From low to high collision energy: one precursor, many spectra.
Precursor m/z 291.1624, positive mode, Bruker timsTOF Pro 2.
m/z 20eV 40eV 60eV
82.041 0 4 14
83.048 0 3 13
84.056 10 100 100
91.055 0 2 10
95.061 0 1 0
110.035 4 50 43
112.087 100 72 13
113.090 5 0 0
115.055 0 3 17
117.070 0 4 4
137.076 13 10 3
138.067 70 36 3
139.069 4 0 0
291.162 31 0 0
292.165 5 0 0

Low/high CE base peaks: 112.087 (C5H10N3+) / 84.056 (C3H6N3+).
1. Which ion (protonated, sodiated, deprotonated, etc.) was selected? [M+H]+
2. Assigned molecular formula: C15H19FN4O
3. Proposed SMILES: CCn1nccc1NC(=O)NC(C)c1ccc(C)c(F)c1
